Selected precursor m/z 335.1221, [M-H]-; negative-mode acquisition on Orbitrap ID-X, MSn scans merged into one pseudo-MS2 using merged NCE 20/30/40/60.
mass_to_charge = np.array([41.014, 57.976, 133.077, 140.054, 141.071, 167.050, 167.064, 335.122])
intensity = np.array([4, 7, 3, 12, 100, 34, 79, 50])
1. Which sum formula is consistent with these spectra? C20H20N2OS
2. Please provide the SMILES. CC1CCc2nc(NC(=O)Cc3cccc4ccccc34)sc2C1
